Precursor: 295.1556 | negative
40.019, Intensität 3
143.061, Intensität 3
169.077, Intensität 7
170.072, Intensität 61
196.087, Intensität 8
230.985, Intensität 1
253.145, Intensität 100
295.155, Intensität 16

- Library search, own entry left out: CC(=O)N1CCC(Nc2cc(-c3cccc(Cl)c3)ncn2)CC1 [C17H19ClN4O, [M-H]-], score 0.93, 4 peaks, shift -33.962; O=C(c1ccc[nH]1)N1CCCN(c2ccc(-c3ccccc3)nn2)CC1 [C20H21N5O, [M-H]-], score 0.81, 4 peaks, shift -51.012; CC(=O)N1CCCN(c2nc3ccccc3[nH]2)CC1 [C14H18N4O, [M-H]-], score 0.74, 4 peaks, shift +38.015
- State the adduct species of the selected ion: [M-H]-
- Exact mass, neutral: 296.1637
- Possible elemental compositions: C12H20F4N4 (+1.6 ppm), C17H20N4O (-2.8 ppm), C11H25ClN4O3 (+4.6 ppm); 10 CHNOPSFCl formulas within 5 ppm
- Which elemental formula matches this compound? C17H20N4O
- Which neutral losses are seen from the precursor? C2H2O (ketene) to 253.145
- Structure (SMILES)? CC(=O)N1CCC(Nc2cc(-c3ccccc3)ncn2)CC1
- Instrument: Orbitrap ID-X, MSn scans merged into one pseudo-MS2
- CE: NCE 20/30/40/60 merged
